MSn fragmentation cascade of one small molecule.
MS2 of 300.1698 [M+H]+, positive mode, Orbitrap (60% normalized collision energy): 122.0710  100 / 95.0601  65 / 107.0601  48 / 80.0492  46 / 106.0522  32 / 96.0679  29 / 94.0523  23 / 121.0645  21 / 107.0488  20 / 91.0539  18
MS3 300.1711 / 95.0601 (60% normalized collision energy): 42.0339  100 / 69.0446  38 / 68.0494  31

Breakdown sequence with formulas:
C17H22N3O2+, minus C12H15NO2 gives C5H7N2+
{"formula": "C17H21N3O2", "smiles": "CC(C)c1ccccc1OCC(=O)N1CCc2[nH]ncc2C1"}
